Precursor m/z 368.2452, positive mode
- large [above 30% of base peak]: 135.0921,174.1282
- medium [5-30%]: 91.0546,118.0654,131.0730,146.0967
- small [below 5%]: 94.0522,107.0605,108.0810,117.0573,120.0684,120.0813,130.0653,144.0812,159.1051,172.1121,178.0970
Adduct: [M+H]+
Neutral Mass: 367.2372
Formula: C21H29N5O
Groups: aniline nitrogen, urea, benzene ring, piperidine, imidazole
Smiles: C1CCN(c2ccccc2CNC(=O)NCc2cn3c(n2)CCCC3)CC1
Instrument: Bruker timsTOF Pro 2
Collision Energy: 60 eV
Ccs: 191.8
